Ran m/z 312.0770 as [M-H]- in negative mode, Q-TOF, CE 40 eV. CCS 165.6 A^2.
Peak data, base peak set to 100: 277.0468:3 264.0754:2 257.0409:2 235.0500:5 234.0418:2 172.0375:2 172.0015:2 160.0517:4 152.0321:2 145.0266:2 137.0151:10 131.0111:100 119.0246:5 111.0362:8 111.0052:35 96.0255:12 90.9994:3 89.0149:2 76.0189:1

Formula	C14H11F4N3O
Smiles	CN(Cc1cc(F)c(F)c(F)c1)C(=O)Nc1ccncc1F
Name	1-(3-fluoropyridin-4-yl)-3-methyl-3-[(3,4,5-trifluorophenyl)methyl]urea
